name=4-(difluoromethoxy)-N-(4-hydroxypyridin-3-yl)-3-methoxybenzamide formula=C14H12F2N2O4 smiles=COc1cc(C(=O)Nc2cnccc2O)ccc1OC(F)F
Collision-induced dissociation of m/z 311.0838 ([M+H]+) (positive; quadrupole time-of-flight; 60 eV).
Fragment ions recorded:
| m/z | rel. int. | ion |
|---|---|---|
| 211.051 | 7 | C12H7N2O2+ |
| 200.058 | 7 | C11H8N2O2+ |
| 184.064 | 26 | C11H8N2O+ |
| 155.061 | 5 |  |
| 151.039 | 100 | C8H7O3+ |
| 136.016 | 6 |  |
| 123.044 | 68 | C7H7O2+ |
| 110.017 | 26 |  |
| 108.021 | 41 |  |
| 95.049 | 9 | C6H7O+ |
| 95.030 | 18 |  |
| 93.034 | 10 |  |
| 77.039 | 25 |  |
| 75.023 | 5 | C6H3+ |
